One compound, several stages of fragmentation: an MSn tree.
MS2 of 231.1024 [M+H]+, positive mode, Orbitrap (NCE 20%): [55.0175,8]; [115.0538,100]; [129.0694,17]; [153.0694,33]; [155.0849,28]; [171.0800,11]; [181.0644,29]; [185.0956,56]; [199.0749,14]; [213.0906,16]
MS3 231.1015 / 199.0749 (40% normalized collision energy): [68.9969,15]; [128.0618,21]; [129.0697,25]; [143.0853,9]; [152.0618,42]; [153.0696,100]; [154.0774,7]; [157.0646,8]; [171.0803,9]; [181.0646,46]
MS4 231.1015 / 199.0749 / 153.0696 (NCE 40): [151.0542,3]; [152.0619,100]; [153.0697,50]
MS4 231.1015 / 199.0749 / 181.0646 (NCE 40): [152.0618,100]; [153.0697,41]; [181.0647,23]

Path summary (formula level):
C14H15O3+, minus CH4O gives C13H11O2+, minus CH2O2 gives C12H9+
C14H15O3+, minus CH4O gives C13H11O2+, minus H2O gives C13H9O+
FORMULA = C14H14O3
CLASS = Phenylpropanoids and polyketides > Kavalactones
NAME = Kawain
SMILES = COC1=CC(=O)OC(C=Cc2ccccc2)C1
REPORTED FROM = Piper methysticum, Piper majusculum, Piper peltatum, Piper longum, among others
